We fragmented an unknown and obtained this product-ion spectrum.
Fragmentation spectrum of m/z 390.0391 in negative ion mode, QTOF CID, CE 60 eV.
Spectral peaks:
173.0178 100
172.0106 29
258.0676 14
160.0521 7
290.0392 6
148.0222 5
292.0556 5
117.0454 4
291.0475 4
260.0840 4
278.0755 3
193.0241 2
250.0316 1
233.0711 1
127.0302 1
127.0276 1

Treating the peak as [M-H]- leaves a neutral of 390.0391 + 1.0073 = 391.0464 Da.
Formula: C17H14FN3O3S2, +0.8 ppm, RDBE 12 (one of 192 candidates at 10 ppm).
Annotated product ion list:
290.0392 C16H8N3OS-, loss of CH5FO2S
278.0755 C16H12N3S-, loss of CHFO3S
173.0178 C9H5N2S-, loss of C8H8FNO3S
117.0454 C7H5N2-, loss of C10H8FNO3S2
Confirmed: CS(=O)(=O)Nc1ccccc1C(=O)Nc1nc(-c2ccccc2F)cs1 (C17H14FN3O3S2).
